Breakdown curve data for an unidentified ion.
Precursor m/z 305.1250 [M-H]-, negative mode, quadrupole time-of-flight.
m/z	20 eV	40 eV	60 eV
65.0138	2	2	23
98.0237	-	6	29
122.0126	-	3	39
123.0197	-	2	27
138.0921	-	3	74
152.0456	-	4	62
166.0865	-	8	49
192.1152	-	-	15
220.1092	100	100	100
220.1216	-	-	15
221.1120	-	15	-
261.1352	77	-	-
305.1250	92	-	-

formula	C14H18N4O4
smiles	C1CCC(N2CC(C(=O)Nc3cc(C(=O)O)n[nH]3)CC2=O)C1
